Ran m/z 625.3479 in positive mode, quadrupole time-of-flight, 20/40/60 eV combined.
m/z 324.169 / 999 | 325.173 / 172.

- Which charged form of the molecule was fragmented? [2M+Na]+
- Deduce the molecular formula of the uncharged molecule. C17H23N3O2
- Which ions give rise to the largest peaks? 324.169 C17H23N3NaO2+
- Sum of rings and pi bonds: 8
